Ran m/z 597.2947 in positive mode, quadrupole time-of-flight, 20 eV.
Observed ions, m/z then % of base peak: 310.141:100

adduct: [2M+Na]+
neutral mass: 287.1521
formula: C17H21NO3
